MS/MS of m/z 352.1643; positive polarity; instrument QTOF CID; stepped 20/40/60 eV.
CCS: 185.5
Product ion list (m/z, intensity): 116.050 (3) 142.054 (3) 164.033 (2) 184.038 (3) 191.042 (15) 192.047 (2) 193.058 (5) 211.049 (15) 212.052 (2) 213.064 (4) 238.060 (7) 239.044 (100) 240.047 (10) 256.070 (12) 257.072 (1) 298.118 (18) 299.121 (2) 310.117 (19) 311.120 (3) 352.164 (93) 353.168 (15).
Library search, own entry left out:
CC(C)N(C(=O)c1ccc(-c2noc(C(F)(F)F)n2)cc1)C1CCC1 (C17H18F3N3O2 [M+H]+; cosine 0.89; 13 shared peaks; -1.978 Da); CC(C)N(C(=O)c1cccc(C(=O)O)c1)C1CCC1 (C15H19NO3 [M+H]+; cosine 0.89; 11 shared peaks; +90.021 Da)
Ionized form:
[M+H]+
Which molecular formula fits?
C18H20F3N3O
SMILES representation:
C1CCC1N(C(=O)c1ccc(-n2ccc(C(F)(F)F)n2)cc1)C(C)C
